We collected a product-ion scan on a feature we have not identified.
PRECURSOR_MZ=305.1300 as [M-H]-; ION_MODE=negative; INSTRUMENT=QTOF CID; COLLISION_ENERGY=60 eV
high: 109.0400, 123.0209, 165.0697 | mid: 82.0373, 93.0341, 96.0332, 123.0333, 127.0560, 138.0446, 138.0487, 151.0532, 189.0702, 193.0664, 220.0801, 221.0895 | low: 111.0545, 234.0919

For [M-H]- the neutral molecule weighs 305.1300 + 1.0073 = 306.1373.
10 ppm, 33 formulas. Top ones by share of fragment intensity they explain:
C11H20ClFN6O +0.5 ppm, 95%
C10H20FN6O2P +1.1 ppm, 94%
C19H18N2O2 +1.5 ppm, 94%
Equal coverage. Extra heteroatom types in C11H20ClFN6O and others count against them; C19H18N2O2 stands (+1.5 ppm, RDBE 12).
Which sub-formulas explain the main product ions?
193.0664 C14H9O-, loss of C5H8N2O
151.0532 C7H7N2O2-, loss of C12H10
138.0487 C11H6-, loss of C8H11N2O2
138.0446 C6H6N2O2-, loss of C13H11
127.0560 C10H7-, loss of C9H10N2O2
123.0333 C6H5NO2-, loss of C13H12N
123.0209 C5H3N2O2-, loss of C14H14
109.0400 C5H5N2O-, loss of C14H12O
96.0332 C4H4N2O-, loss of C15H13O
Formula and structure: C19H18N2O2; Cc1noc(C)c1NC(=O)C1CC1c1cccc2ccccc12
